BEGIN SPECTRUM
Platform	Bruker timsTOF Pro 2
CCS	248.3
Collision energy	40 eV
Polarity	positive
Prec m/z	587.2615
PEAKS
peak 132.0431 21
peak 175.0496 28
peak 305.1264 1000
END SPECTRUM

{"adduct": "[2M+Na]+", "neutral_mass": "282.1368", "formula": "C17H18N2O2", "precursor_ion": "C34H36N4NaO4+", "fragments": "305.1264 C17H18N2NaO2+", "smiles": "O=C(NC1(c2ccccc2)CCC1)c1cc(C2CC2)on1"}
